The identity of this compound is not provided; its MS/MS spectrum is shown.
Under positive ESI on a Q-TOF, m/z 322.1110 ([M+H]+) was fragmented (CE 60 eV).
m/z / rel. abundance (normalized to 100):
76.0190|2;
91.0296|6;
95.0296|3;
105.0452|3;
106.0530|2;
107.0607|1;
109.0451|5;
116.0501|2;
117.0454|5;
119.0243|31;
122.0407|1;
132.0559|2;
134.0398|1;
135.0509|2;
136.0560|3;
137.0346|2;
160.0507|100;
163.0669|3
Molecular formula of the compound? C17H12FN5O. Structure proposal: O=C(Nc1ccc2nccn2c1)c1ccn(-c2ccc(F)cc2)n1. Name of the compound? 1-(4-fluorophenyl)-N-{imidazo[1,2-a]pyridin-6-yl}-1H-pyrazole-3-carboxamide.
